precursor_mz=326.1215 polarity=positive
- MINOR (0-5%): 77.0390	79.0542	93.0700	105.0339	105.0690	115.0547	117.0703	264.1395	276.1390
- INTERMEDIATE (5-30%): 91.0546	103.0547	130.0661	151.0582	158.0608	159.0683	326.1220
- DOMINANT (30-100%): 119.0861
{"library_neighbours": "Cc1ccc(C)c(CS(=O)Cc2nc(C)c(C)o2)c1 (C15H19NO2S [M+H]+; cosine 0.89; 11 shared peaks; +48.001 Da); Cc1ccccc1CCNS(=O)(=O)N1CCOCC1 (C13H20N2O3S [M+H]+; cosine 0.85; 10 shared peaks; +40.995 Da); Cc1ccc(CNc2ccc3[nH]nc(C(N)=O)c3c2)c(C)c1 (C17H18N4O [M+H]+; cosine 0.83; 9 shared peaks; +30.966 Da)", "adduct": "[M+H]+", "formula": "C19H19NO2S", "fragments": "159.0683 C10H9NO+; 158.0608 C10H8NO+; 151.0582 C9H11S+; 130.0661 C9H8N+; 119.0861 C9H11+; 103.0547 C8H7+; 91.0546 C7H7+; 77.0390 C6H5+", "smiles": "Cc1cc(C)cc(CS(=O)Cc2coc(-c3ccccc3)n2)c1", "instrument": "Bruker timsTOF Pro 2", "collision_energy": "20/40/60 eV combined", "ccs": "168.8"}
